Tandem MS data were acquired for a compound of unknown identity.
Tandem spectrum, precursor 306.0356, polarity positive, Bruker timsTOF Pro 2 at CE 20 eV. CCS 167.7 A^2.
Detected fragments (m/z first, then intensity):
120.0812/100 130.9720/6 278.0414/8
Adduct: [M+H-NH3]+
Precursor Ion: C15H13ClNO2S+
Fragments: 278.0414 C14H13ClNOS+; 130.9720 C5H4ClS+; 120.0812 C8H10N+
Neutral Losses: CO (carbon monoxide) to 278.0414
Formula: C15H15ClN2O2S
Rdbe: 9
Groups: amide; benzene ring; thiophene; aryl chloride
Smiles: CC(NC(=O)Cc1ccc(Cl)s1)(C(N)=O)c1ccccc1
